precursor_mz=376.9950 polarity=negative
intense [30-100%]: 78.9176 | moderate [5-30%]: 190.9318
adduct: [M+HCOO]-
formula: C12H11BrF2N2O2
fragments: 190.9318 C6H2BrF2-, 78.9176 Br-
groups: amide; benzene ring; aryl fluoride; aryl bromide
name: 1-(3-bromo-2,5-difluorobenzoyl)-3-methylazetidine-3-carboxamide
smiles: CC1(C(N)=O)CN(C(=O)c2cc(F)cc(Br)c2F)C1
instrument: Bruker timsTOF Pro 2
collision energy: 40 eV
ccs: 173.0
